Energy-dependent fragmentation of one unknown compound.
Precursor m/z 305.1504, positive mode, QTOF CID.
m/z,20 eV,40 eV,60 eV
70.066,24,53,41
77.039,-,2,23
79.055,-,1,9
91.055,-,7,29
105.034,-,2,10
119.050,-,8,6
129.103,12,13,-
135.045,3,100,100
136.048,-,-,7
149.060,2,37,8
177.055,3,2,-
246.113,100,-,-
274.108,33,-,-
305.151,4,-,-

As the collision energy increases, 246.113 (C14H16NO3+) gives way to 135.045 (C8H7O2+) as the dominant ion.
Ionization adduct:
[M+H]+
Suggest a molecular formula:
C16H20N2O4
Connectivity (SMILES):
CNC(=O)C1CCCN1C(=O)CCc1cccc2c1OCO2
Name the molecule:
1-[3-(1,3-dioxaindan-4-yl)propanoyl]-N-methylpyrrolidine-2-carboxamide
